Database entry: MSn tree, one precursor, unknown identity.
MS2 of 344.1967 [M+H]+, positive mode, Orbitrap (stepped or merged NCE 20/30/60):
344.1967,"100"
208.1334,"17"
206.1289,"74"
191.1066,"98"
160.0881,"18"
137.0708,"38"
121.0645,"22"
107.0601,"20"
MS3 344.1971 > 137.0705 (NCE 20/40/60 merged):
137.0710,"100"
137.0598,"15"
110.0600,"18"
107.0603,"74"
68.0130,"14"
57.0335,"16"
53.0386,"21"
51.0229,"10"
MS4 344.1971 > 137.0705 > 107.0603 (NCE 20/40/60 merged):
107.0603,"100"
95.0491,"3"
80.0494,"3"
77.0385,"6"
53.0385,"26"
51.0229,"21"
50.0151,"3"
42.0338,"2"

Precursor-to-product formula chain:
C19H26N3O3+ -(C12H17NO2)-> C7H9N2O+ -(CH2O)-> C6H7N2+
{"formula": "C19H25N3O3", "smiles": "COc1ccc(C2CCCN2Cc2n[nH]c3c2COCC3)c(OC)c1"}
